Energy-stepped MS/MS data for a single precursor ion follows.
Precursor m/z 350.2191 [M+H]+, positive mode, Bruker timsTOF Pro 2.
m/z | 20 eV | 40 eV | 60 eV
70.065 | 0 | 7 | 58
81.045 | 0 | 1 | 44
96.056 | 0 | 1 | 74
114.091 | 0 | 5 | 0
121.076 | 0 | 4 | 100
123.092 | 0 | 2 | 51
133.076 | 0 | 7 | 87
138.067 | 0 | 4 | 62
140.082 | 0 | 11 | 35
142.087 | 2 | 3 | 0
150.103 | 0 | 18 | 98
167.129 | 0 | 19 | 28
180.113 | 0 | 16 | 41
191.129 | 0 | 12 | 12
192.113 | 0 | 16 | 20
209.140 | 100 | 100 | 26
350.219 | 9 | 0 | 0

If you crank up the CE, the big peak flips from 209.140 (C10H17N4O+) to 121.076 (C7H9N2+).
What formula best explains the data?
C17H27N5O3
Enter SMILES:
CC(=O)Nc1c[nH]nc1C1CCCN(C(=O)CNC(=O)C(C)(C)C)C1
